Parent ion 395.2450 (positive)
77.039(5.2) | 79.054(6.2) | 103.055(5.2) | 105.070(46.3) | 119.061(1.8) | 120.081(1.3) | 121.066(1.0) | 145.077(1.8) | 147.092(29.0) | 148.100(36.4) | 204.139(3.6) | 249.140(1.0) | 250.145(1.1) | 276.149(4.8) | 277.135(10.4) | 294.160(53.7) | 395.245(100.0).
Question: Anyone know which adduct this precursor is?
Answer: [M+H]+
Question: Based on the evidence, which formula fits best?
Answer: C23H30N4O2
Question: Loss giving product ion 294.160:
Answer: C5H11NO
Question: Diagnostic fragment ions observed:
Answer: 77.039 = phenyl
Question: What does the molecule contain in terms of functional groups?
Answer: amide, tertiary amine, benzene ring, pyridine, morpholine, pyrrolidine
Question: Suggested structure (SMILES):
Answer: C1CCCN1c1ccnc(C(=O)NCc2cccc(CN3CCOC(C)C3)c2)c1
Question: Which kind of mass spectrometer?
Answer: Bruker timsTOF Pro 2
Question: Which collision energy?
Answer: 20/40/60 eV combined
Question: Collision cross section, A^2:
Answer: 195.2
